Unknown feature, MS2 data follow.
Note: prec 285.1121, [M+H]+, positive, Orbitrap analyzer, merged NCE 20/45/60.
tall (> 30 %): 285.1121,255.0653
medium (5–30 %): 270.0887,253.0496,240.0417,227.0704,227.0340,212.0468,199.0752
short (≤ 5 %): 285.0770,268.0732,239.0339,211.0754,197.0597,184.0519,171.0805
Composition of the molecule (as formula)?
C17H16O4
So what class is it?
Furanocoumarins
Give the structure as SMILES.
C=CC(C)(C)c1c2occc2c(OC)c2ccc(=O)oc12
Chemical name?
Furopinnarin
Genus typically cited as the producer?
Ruta
